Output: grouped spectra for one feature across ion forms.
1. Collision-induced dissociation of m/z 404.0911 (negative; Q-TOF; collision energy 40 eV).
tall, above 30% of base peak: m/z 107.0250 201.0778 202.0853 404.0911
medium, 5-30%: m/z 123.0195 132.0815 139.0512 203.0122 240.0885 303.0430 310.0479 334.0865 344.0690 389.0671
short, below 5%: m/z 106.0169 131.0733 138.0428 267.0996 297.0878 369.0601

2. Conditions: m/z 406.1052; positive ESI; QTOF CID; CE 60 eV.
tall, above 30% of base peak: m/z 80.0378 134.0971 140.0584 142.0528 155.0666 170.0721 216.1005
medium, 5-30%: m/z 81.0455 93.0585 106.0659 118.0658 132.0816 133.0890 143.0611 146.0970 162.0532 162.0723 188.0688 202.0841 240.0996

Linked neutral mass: 405.0984 from 404.0911 as [M-H]-; 405.0979 from 406.1052 as [M+H]+
1. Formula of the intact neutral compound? C16H18F3N3O4S
2. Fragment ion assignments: from the [M+H]+ precursor, 202.0841 C10H11F3N+; 188.0688 C9H9F3N+; 155.0666 C9H9F2+; 140.0584 C6H8N2O2+; 133.0890 C9H11N+
3. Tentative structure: COC(=O)Cn1cc(S(=O)(=O)Nc2ccc(C(C)(C)C(F)(F)F)cc2)cn1
